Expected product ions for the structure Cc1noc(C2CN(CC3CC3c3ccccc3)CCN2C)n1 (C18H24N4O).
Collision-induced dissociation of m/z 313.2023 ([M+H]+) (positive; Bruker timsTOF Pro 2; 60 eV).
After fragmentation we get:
- 91.0545 = 100
- 103.0546 = 4
- 115.0549 = 16
- 116.0626 = 24
- 127.0549 = 2
- 128.0627 = 6
- 129.0703 = 9
- 131.0863 = 11
CCS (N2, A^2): 180.8
